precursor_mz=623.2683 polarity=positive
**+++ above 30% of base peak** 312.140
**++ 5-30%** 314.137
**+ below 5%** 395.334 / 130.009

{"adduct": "[2M+H]+", "neutral_mass": "311.1304", "formula": "C14H21N3O3S", "instrument": "Bruker timsTOF Pro 2", "collision_energy": "20 eV", "ccs": "222.6"}
